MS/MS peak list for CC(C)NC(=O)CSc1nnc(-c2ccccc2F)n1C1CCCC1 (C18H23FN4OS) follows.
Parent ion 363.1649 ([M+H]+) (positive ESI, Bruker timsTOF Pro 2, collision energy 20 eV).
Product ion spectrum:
363.165 999
295.103 996
304.092 931
236.029 693
297.100 73
306.089 65
238.027 44
235.045 28
CCS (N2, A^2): 189.0
